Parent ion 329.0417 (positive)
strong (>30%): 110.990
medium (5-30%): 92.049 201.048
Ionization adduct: [M+H]+
Which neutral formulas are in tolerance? C14H6F2N6S (+0.5 ppm), C24H8S (-0.8 ppm), C16H12N2O2S2 (+1.2 ppm), C14H14FO4PS (+3.0 ppm), C13H10F6OS (-3.8 ppm); 56 CHNOPSFCl formulas within 5 ppm
Formula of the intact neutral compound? C16H12N2O2S2
Which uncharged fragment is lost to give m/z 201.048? C5H4O2S
How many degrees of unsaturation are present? 12
Proposed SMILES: O=C(Nc1ccccc1NC(=O)c1cccs1)c1cccs1
MS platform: Orbitrap ID-X
Which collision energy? NCE 60
